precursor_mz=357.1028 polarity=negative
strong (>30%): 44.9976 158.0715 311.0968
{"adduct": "[M+HCOO]-", "formula": "C16H16N4OS", "precursor_ion": "C17H17N4O3S-", "fragments": "311.0968 C16H15N4OS-", "neutral_losses": "CH2O2 (formic acid from the adduct) to 311.0968", "smiles": "Cc1cc(-c2cccnc2)nn1CCNC(=O)c1ccsc1", "instrument": "Orbitrap ID-X", "collision_energy": "NCE 15/20/60 merged"}
